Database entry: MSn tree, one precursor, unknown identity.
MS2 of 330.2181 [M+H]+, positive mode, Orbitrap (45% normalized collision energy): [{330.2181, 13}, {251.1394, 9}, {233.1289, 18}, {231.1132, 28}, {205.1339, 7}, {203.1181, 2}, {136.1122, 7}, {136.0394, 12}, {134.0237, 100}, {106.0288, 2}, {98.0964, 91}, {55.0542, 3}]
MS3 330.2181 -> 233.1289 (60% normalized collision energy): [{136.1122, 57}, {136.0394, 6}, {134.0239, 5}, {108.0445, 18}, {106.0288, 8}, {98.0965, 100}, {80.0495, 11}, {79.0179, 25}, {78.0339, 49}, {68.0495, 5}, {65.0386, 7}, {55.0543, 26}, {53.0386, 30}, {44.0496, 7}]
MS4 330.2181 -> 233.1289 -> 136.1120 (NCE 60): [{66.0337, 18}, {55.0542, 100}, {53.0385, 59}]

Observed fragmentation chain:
C19H28N3O2+ -(C6H11N)-> C13H17N2O2+
What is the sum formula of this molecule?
C19H27N3O2
Please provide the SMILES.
N1(C(=O)c2cncc(C(=O)N3CCCCCC3)c2)CCCCCC1
